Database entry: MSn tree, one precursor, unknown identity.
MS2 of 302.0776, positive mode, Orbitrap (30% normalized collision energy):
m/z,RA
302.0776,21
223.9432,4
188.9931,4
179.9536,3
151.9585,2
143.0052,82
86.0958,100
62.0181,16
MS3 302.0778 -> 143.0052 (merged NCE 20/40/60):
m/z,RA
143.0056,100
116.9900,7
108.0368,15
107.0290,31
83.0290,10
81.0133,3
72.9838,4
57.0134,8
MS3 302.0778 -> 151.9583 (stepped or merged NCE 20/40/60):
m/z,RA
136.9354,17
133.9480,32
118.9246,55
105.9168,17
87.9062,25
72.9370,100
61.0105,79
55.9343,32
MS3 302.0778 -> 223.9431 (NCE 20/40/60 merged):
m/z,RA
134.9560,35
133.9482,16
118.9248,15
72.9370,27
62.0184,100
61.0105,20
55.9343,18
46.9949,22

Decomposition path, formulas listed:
C14H18ClFNOS+ -(C7H13NOS)-> C7H5ClF+
Adduct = [M+H]+
Formula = C14H17ClFNOS
Smiles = O=C(CSCc1c(F)cccc1Cl)N1CCCCC1
